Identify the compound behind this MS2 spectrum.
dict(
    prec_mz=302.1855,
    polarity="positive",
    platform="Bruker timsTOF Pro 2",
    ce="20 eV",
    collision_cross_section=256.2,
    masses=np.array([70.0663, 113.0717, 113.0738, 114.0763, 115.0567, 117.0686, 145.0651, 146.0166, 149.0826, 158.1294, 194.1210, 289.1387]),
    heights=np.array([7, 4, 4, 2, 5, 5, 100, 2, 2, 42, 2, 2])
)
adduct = [M+H]+
formula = C17H23N3O2
smiles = CCNC(=O)N1CCC(NC(C)c2cc3ccccc3o2)C1
